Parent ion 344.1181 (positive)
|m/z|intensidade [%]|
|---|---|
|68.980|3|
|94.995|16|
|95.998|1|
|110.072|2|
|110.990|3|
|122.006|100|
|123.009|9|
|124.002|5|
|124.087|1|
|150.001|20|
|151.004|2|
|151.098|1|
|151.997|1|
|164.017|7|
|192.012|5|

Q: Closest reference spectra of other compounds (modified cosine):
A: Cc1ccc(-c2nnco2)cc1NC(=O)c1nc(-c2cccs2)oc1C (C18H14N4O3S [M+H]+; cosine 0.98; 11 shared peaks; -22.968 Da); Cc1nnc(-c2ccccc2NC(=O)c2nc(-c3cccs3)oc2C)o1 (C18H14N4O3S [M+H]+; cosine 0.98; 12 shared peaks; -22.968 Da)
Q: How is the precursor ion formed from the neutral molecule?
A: [M+H]+
Q: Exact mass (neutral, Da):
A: 343.1103
Q: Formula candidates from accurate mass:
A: C16H17N5O2S (+1.5 ppm), C9H20ClFN7O2P (+5.7 ppm), C13H18F5N3S (-9.7 ppm); 71 CHNOPSFCl formulas within 10 ppm
Q: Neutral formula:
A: C16H17N5O2S
Q: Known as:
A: 4-{3-ethyl-5H,6H,7H,8H-[1,2,4]triazolo[4,3-a]pyrazine-7-carbonyl}-5-methyl-2-(thiophen-2-yl)-1,3-oxazole
Q: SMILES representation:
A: CCc1nnc2n1CCN(C(=O)c1nc(-c3cccs3)oc1C)C2
Q: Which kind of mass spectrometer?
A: Bruker timsTOF Pro 2
Q: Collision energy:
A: 60 eV
Q: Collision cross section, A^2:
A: 184.7
